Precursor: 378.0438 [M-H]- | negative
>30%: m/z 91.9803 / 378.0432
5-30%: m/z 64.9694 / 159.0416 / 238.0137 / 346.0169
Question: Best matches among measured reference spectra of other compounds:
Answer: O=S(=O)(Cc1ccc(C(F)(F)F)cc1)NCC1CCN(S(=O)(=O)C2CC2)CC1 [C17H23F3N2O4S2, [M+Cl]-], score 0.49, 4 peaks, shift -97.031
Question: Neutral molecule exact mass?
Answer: 379.0524
Question: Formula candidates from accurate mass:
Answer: C15H20Cl2NO4P (+1.0 ppm), C17H11F2NO7 (+1.9 ppm), C15H16F3NO3S2 (-3.4 ppm); 80 CHNOPSFCl formulas within 5 ppm
Question: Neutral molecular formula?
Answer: C15H16F3NO3S2
Question: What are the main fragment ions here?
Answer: 346.0169 C14H11F3NO2S2-, 91.9803 CH2NO2S-, 64.9694 HO2S-
Question: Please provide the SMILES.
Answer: c1(C(CNS(=O)(=O)Cc2ccc(C(F)(F)F)cc2)OC)ccsc1
Question: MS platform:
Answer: Orbitrap ID-X
Question: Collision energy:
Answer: NCE 20%
